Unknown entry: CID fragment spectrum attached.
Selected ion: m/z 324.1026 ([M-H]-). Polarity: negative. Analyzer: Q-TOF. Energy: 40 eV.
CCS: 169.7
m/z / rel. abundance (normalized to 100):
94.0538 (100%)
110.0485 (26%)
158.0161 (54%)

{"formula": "C14H19N3O4S", "smiles": "COc1ccc(N(C)S(=O)(=O)c2c(C)n[nH]c2C)c(OC)c1", "name": "N-(2,4-dimethoxyphenyl)-N,3,5-trimethyl-1H-pyrazole-4-sulfonamide"}
